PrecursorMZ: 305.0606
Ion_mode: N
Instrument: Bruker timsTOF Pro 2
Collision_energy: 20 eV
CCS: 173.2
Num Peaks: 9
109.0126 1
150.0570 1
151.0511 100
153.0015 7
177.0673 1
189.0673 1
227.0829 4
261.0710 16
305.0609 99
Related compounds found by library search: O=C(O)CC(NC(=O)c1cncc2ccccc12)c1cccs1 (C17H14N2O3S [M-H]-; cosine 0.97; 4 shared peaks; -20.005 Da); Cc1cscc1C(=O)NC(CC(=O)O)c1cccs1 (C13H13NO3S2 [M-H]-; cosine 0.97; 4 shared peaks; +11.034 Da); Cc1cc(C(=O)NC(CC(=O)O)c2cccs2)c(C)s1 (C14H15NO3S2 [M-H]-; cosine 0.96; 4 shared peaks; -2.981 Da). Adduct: [M-H]-. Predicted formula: C14H14N2O4S. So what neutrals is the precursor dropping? CO2 (carbon dioxide) to 261.0710. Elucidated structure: c1csc(C(CC(=O)O)NC(=O)c2ccc(=O)n(C)c2)c1.
